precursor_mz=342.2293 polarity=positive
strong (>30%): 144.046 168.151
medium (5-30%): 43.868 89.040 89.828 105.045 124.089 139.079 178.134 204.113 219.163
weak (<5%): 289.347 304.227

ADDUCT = [M+NH4]+
NEUTRAL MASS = 324.1950
CANDIDATE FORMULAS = C16H33FOS2 (-0.7 ppm), C19H24N4O (+1.4 ppm), C9H22F2N10O (+2.7 ppm); 25 CHNOPSFCl formulas within 10 ppm
FORMULA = C19H24N4O
SMILES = CC(C)CCc1cc(NC(=O)Cc2c[nH]c3ccccc23)n(C)n1
INSTRUMENT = Bruker timsTOF Pro 2
COLLISION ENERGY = 40 eV
CCS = 150.6
